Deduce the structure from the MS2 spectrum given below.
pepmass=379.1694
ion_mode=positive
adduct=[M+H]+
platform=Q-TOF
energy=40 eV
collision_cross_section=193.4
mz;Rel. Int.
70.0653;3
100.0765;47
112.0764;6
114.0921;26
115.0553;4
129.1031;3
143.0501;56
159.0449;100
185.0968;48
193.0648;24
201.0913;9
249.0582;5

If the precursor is [M+H]+, then M = 379.1694 - 1.0073 = 378.1621 Da.
94 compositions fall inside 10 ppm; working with C19H26N2O4S (+2.1 ppm; RDBE 8).
Fragment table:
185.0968 C13H13O+, loss of C6H14N2O3S
143.0501 C10H7O+, loss of C9H20N2O3S
114.0921 C6H12NO+, loss of C13H15NO3S
112.0764 C6H10NO+, loss of C13H17NO3S
100.0765 C5H10NO+, loss of C14H17NO3S; methylene-morpholinium
Assign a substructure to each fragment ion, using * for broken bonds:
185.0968 *c1ccc(OCCC)c2ccccc12
143.0501 *Oc1ccc(*)c2ccccc12
114.0921 *CCN1CCOCC1
112.0764 *CCN1CCOCC1
All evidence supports C19H26N2O4S with the connectivity O(CCC)c1ccc(S(=O)(=O)NCCN2CCOCC2)c2ccccc12.
